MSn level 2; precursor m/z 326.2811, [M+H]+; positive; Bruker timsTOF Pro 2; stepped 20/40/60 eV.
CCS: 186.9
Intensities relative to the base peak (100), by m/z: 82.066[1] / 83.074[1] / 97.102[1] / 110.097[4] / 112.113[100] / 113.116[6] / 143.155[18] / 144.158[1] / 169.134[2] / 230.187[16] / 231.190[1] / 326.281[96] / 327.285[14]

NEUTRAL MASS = 325.2729
PRECURSOR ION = C18H36N3O2+
FRAGMENTS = 230.187 C11H24N3O2+, 143.155 C8H19N2+, 112.113 C7H14N+, 110.097 C7H12N+
FORMULA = C18H35N3O2
SMILES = CC1CCCCC1OCCNC(=O)N(C)CC1CCN(C)CC1
